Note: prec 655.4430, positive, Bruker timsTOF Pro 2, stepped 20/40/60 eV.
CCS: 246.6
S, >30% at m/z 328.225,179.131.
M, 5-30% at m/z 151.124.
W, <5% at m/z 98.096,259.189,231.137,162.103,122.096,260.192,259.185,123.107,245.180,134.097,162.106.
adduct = [2M+H]+
neutral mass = 327.2171
formula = C17H25N7
fragments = 328.225 C17H26N7+; 231.137 C11H15N6+; 179.131 C9H15N4+; 162.103 C9H12N3+; 98.096 C6H12N+
smiles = c1cn(CC2CCCCN2Cc2nnc(C3CC3)n2C2CC2)nn1
